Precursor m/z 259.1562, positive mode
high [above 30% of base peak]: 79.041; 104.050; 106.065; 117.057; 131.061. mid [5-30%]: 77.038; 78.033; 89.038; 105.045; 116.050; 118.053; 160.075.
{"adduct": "[M+H]+", "candidate_formulas": "C11H19FN4O2 (-1.1 ppm), C14H18N4O (+3.3 ppm), C9H18F4N4 (+8.4 ppm), C13H22O5 (+8.5 ppm); 11 CHNOPSFCl formulas within 10 ppm", "formula": "C14H18N4O", "precursor_ion": "C14H19N4O+", "smiles": "CC(C)CCC(=O)Nc1cc(-c2ccncc2)n[nH]1", "instrument": "Bruker timsTOF Pro 2", "collision_energy": "60 eV", "ccs": "171.3"}
